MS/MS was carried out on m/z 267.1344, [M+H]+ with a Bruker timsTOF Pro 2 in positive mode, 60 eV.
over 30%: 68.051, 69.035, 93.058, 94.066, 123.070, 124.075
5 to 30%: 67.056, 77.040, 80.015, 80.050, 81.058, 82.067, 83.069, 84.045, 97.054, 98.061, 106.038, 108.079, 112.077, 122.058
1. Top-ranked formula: C13H18N2O4
2. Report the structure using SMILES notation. Cc1nc(C2CC2)oc1C(=O)NC(C(=O)O)C(C)C
3. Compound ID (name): (2R)-2-[(2-cyclopropyl-4-methyl-1,3-oxazol-5-yl)formamido]-3-methylbutanoic acid
